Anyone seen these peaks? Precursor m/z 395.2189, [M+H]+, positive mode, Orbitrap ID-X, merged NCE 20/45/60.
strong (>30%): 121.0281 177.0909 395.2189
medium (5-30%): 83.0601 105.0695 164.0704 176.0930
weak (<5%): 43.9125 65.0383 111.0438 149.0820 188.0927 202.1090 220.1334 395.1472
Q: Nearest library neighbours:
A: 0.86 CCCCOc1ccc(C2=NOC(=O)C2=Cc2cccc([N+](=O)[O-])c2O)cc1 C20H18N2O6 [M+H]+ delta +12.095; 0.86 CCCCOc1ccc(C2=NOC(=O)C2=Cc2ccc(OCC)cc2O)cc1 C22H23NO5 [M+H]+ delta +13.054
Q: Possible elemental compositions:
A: C21H26N6O2 (-0.3 ppm), C16H27ClN10 (+1.9 ppm), C18H35FN2O2S2 (-2.0 ppm); 36 CHNOPSFCl formulas within 5 ppm
Q: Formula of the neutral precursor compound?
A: C21H26N6O2
Q: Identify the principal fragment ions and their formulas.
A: 177.0909 C11H13O2+; 176.0930 C8H10N5+; 121.0281 C7H5O2+
Q: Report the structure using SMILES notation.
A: CCCCOc1ccc(C(=O)NCCNc2cc(-n3ccnc3C)ncn2)cc1
